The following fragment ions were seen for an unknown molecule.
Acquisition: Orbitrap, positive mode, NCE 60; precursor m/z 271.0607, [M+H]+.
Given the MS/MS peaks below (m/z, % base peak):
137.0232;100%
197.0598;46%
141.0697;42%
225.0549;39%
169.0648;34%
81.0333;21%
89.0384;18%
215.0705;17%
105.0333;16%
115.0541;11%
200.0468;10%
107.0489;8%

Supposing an [M+H]+ ion, M works out to 271.0607 - 1.0073 = 270.0534 Da.
Candidates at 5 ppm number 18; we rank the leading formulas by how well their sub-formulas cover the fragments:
C15H10O5 +2.2 ppm, 100%
C13H12F2O2S +3.0 ppm, 87%
C8H10N6O3S -0.3 ppm, 76%
C12H11FO6 -2.0 ppm, 60%
Chosen: C15H10O5. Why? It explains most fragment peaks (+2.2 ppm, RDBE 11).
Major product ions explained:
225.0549 C14H9O3+, loss of CH2O2
215.0705 C13H11O3+, loss of C2O2
197.0598 C13H9O2+, loss of C2H2O3
137.0232 C7H5O3+, loss of C8H6O2
107.0489 C7H7O+, loss of C8H4O4
105.0333 C7H5O+, loss of C8H6O4; benzoyl
89.0384 C7H5+, loss of C8H6O5
81.0333 C5H5O+, loss of C10H6O4
Annotated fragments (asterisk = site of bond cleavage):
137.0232 *Oc1cc(O)ccc1C(*)=O
Compound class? Phenylpropanoids and polyketides / Aurone flavonoids
Documented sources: Toxicodendron vernicifluum, Dalbergia odorifera, Astragalus microcephalus, Dipteryx odorata, among others
Here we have Sulfuretin, C15H10O5, whose SMILES is O=C1C(=Cc2ccc(O)c(O)c2)Oc2cc(O)ccc21.
